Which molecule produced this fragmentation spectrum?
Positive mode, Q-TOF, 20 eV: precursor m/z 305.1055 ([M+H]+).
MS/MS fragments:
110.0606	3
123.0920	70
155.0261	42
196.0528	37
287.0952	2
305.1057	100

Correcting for [M+H]+, the parent compound comes out at 305.1055 - 1.0073 = 304.0982 Da.
Entry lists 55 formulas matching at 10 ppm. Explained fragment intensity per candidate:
C16H17ClN2O2 +1.2 ppm, 100%
C15H17N2O3P +1.8 ppm, 100%
C12H18FN2O4P -2.0 ppm, 98%
Fragment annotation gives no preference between C16H17ClN2O2 and C15H17N2O3P; C16H17ClN2O2 is the formula (+1.2 ppm, RDBE 9).
Peak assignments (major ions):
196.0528 C10H11ClNO+, loss of C6H7NO
155.0261 C8H8ClO+, loss of C8H10N2O
123.0920 C7H11N2+, loss of C9H7ClO2
Structure: COc1cc(CC(=O)N(C)c2cccc(C)n2)ccc1Cl (C16H17ClN2O2).
